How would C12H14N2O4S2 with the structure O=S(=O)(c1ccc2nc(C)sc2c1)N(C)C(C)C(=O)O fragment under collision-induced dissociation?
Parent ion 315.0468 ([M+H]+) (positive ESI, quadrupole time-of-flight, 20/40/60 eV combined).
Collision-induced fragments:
149.0299	999
315.0478	742
148.0218	97
108.0030	69
151.0257	50
243.0252	48
109.0107	23
117.0580	23
Ion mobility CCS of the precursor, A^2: 169.7
